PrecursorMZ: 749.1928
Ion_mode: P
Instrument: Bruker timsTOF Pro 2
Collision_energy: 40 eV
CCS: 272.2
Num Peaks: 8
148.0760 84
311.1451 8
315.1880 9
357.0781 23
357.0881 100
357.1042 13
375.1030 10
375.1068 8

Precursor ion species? [2M+H]+. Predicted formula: C18H18N2O5S. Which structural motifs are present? carboxylic acid; lactam; aniline nitrogen; sulfonamide; benzene ring. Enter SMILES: CCc1ccc(C(=O)O)cc1NS(=O)(=O)c1ccc2c(c1)CCC(=O)N2.
